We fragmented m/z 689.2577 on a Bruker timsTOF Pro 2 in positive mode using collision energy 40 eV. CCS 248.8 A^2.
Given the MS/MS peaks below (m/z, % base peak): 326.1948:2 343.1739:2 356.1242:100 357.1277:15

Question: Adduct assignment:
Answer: [2M+Na]+
Question: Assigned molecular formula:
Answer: C16H19F4NO2
Question: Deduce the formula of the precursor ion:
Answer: C32H38F8N2NaO4+
